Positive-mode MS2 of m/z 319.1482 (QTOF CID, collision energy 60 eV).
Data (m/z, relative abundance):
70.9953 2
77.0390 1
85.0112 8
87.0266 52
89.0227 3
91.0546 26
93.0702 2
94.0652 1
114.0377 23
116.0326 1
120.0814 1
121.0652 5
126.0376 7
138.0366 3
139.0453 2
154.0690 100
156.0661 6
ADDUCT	[M+H]+
NEUTRAL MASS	318.1402
PRECURSOR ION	C17H23N2O2S+
FRAGMENTS	154.0690 C8H12NS+; 121.0652 C8H9O+; 114.0377 C5H8NS+; 91.0546 C7H7+
DIAGNOSTIC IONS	91.0546 = benzyl/tropylium
FORMULA	C17H22N2O2S
RDBE	8
GROUPS	amide; methoxy; benzene ring; thiazole
SMILES	COc1ccccc1CC(=O)NC(C)(C)c1nc(C)c(C)s1
